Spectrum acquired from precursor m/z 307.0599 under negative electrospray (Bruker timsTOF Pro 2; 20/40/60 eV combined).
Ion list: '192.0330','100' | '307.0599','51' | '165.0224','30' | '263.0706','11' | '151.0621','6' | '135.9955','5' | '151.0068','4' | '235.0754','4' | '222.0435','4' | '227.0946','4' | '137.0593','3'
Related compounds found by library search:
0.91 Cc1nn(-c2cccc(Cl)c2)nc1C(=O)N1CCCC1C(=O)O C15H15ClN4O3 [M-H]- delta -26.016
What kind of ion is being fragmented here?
[M-H]-
So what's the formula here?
C13H13ClN4O3
Precursor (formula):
C13H12ClN4O3-
Predicted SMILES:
Cc1nn(-c2cccc(Cl)c2)nc1C(=O)NC(C)C(=O)O
